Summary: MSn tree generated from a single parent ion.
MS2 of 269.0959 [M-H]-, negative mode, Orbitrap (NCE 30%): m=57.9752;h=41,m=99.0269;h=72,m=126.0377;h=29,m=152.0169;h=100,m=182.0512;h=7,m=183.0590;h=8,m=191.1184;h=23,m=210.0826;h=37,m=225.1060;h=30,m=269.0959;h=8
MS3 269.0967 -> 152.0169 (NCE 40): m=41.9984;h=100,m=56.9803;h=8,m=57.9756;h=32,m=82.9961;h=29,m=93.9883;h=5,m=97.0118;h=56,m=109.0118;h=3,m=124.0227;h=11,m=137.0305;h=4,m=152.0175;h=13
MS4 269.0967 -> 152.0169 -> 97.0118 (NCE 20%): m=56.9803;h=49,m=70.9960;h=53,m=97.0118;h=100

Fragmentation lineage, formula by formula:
C12H17N2O3S- -(C5H11NO2)-> C7H6NOS- -(C2HNO)-> C5H5S-
FORMULA	C12H18N2O3S
SMILES	CCCN(CC(=O)O)C(=O)c1ncsc1C(C)C
